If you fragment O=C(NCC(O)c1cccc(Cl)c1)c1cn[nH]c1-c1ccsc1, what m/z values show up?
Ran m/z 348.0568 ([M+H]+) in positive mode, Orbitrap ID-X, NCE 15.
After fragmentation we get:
mid: 154.042 [C8H9ClN+]	330.046 [C16H13ClN3OS+]	348.057 [C16H15ClN3O2S+]. high: 177.012 [C8H5N2OS+].
